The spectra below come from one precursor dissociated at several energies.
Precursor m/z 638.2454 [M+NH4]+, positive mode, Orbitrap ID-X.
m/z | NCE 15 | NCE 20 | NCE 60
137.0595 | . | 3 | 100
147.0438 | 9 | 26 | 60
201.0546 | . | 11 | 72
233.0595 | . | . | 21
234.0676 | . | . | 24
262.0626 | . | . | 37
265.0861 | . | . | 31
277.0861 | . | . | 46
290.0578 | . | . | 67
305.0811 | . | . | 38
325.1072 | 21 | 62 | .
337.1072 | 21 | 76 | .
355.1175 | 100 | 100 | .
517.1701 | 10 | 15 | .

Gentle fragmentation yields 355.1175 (C20H19O6+) as the main ion, while stronger fragmentation makes 137.0595 (C8H9O2+) the main ion.
{"fragments": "517.1701 C26H29O11+; 355.1175 C20H19O6+; 337.1072 C20H17O5+; 325.1072 C19H17O5+; 305.0811 C19H13O4+; 277.0861 C18H13O3+; 265.0861 C17H13O3+; 262.0626 C17H10O3+", "formula": "C30H36O14", "smiles": "COc1cc(C2Oc3c(OC)cc(C=CC(=O)OCC4OC(OC(C)(C)C(=O)O)C(O)C(O)C4O)cc3C2CO)ccc1O"}
